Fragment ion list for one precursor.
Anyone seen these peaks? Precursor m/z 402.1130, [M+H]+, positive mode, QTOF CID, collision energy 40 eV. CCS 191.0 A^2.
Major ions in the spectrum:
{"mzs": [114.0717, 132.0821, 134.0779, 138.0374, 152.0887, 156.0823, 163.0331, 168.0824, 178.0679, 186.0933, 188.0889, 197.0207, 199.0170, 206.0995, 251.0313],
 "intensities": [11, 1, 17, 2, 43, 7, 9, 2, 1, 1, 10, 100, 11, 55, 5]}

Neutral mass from [M+H]+: 402.1130 - 1.0073 = 401.1057 Da.
170 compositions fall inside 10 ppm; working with C17H21F2N3O2S2 (+3.5 ppm; RDBE 8).
Peak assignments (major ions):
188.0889 C9H12F2NO+, loss of C8H10N2OS2
156.0823 C8H11FNO+, loss of C9H11FN2OS2
152.0887 C6H12F2NO+, loss of C11H10N2OS2
134.0779 C6H10F2N+, loss of C11H12N2O2S2
114.0717 C6H9FN+, loss of C11H13FN2O2S2
Hence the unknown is Cc1sc2ncnc(SCCC(=O)N3CCC(F)(F)C(CO)C3)c2c1C, corresponding to C17H21F2N3O2S2.
